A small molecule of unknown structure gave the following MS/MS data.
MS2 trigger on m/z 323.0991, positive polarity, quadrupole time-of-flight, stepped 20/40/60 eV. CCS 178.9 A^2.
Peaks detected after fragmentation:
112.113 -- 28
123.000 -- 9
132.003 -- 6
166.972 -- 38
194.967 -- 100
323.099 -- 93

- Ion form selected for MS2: [M+H]+
- What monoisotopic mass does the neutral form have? 322.0907
- Precursor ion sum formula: C16H20ClN2OS+
- Propose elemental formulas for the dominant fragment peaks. 194.967 C9H4ClOS+; 166.972 C8H4ClS+; 132.003 C8H4S+; 112.113 C7H14N+
- Interpret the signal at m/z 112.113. C7H14N+
- From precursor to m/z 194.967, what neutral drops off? C7H16N2
- Give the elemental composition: C16H19ClN2OS
- Hydrogen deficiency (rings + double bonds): 8
- Anyone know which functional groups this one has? amide; secondary amine; benzene ring; piperidine; thiophene; aryl chloride
- Candidate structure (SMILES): O=C(NCCC1CCCNC1)c1sc2ccccc2c1Cl
